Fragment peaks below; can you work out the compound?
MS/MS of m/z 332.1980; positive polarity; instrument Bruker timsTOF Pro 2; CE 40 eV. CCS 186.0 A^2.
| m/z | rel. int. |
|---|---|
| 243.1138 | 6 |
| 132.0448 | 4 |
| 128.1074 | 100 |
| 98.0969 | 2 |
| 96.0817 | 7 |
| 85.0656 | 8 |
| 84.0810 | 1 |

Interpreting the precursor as [M+H]+ gives M = 332.1980 - 1.0073, i.e. 331.1907 Da.
24 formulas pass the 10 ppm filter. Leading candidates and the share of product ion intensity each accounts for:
C11H25N9OS +1.3 ppm, 97%
C16H30NO4P -1.6 ppm, 97%
C17H30ClNO3 -2.1 ppm, 97%
C18H25N3O3 +3.4 ppm, 100%
C13H26ClN7O +6.0 ppm, 97%
Tie-break: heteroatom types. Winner C18H25N3O3 (+3.4 ppm, RDBE 8); runner-up C11H25N9OS needs more element kinds.
Assign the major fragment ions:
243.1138 C14H15N2O2+, loss of C4H11NO
132.0448 C8H6NO+, loss of C10H20N2O2
128.1074 C7H14NO+, loss of C11H12N2O2
96.0817 C6H10N+, loss of C12H16N2O3
85.0656 C5H9O+, loss of C13H17N3O2
Here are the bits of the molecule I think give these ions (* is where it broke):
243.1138 *C(=O)c1ccccc1NC(=O)CN1CCC(*)CC1
132.0448 *CC(=O)Nc1ccccc1*
128.1074 *CN1CCC(OC)CC1
96.0817 *CN1CCC(*)CC1
What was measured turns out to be COC1CCN(CC(=O)Nc2ccccc2C(=O)NC2CC2)CC1, i.e. C18H25N3O3.
